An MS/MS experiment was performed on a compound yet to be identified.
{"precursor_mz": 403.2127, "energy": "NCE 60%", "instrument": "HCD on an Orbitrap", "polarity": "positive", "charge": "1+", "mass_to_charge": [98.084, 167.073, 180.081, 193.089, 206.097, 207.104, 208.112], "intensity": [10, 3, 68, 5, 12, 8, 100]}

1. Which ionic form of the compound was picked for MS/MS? [M+H]+
2. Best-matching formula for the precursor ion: C24H27N4O2+
3. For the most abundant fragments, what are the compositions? 208.112 C15H14N+, 207.104 C15H13N+, 206.097 C15H12N+, 193.089 C14H11N+, 180.081 C13H10N+
4. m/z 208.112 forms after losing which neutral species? C9H13N3O2
5. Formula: C24H26N4O2
6. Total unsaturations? 14
7. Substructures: amide; benzene ring; pyridine; pyrazole
8. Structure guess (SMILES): CCN(C(=O)c1cc2n(n1)CCCO2)C(c1cccnc1)c1ccc2c(c1)CCC2
